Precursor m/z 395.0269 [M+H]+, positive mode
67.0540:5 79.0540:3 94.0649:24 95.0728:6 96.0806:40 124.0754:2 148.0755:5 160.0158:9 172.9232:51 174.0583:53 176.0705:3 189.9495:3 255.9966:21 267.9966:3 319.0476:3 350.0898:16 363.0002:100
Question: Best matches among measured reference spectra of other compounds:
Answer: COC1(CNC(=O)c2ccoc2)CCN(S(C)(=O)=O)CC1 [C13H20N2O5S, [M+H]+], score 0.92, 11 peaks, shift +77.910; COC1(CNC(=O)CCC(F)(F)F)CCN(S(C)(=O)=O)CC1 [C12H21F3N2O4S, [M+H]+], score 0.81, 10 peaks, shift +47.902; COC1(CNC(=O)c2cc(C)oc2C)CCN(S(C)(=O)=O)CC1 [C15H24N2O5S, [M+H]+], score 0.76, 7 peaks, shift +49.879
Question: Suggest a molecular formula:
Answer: C13H19BrN2O5S
Question: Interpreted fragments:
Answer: 363.0002 C12H16BrN2O4S+; 174.0583 C7H12NO2S+; 172.9232 C5H2BrO2+; 96.0806 C6H10N+; 94.0649 C6H8N+
Question: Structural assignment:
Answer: N1(S(C)(=O)=O)CCC(CNC(=O)c2ccc(Br)o2)(OC)CC1
Question: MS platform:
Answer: Orbitrap ID-X
Question: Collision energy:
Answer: stepped or merged NCE 15/20/60
